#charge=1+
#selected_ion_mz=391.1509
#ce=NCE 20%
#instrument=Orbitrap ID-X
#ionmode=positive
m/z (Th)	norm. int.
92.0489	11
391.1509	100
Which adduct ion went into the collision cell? [M+H]+
Uncharged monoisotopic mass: 390.1440
Formulas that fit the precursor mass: C20H18N6O3 (-1.1 ppm), C13H23F4N4O3P (-2.0 ppm), C20H21ClF2N4 (+3.4 ppm), C13H23FN8OS2 (+4.1 ppm), C28H19FO (+4.2 ppm); 70 CHNOPSFCl formulas within 5 ppm
What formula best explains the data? C20H18N6O3
Formula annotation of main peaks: 92.0489 C6H6N+
Report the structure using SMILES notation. CCn1c(=O)[nH]c2cc(C(=O)Nc3cnn(Cc4cccnc4)c3)ccc2c1=O
